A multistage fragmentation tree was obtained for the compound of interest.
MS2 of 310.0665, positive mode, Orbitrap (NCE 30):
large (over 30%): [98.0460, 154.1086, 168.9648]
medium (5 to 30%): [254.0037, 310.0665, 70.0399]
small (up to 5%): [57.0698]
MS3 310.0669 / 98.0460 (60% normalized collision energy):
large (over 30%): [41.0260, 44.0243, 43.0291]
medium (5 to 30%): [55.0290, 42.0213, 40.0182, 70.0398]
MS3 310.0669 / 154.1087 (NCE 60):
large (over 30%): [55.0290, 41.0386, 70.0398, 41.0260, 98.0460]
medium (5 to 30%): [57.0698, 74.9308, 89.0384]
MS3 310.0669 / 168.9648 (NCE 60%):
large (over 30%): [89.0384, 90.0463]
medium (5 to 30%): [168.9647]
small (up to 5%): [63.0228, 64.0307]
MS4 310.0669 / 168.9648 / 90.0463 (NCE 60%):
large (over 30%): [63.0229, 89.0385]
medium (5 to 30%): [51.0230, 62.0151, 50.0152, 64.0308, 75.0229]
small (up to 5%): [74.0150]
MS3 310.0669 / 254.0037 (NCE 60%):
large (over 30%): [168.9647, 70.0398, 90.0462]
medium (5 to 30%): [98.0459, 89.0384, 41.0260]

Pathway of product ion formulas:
C12H17BrN5+, minus C10H13Br gives C2H4N5+
C12H17BrN5+, minus C6H5Br gives C6H12N5+
C12H17BrN5+, minus C5H11N5 gives C7H6Br+, minus Br gives C7H6+
C12H17BrN5+, minus C4H8 gives C8H9BrN5+
Q: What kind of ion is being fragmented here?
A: [M+H]+
Q: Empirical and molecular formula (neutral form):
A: C12H16BrN5
Q: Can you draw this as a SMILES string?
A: CCCCn1nnc(NCc2ccc(Br)cc2)n1
